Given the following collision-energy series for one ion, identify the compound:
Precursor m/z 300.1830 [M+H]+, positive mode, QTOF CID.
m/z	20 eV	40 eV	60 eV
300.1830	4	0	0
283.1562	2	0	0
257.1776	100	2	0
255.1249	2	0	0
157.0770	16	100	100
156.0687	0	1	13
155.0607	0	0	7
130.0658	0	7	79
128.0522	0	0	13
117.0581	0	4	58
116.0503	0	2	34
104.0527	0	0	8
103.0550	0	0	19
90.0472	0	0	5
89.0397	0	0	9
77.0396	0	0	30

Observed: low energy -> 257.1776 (C15H21N4+) base peak; high energy -> 157.0770 (C10H9N2+) base peak.
{"formula": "C16H21N5O", "smiles": "NC(=O)N1CCCN(Cc2ccn(-c3ccccc3)n2)CC1"}
